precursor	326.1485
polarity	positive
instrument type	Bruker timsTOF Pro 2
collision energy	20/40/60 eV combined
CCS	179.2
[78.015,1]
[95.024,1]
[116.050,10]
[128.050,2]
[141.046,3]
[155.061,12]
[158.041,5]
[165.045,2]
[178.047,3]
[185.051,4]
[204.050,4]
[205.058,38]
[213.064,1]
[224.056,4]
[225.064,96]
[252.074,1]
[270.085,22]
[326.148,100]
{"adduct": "[M+H]+", "formula": "C16H18F3N3O", "smiles": "CC(C)(C)NC(=O)CNc1cc(C(F)(F)F)nc2ccccc12", "name": "N-tert-butyl-2-{[2-(trifluoromethyl)quinolin-4-yl]amino}acetamide"}
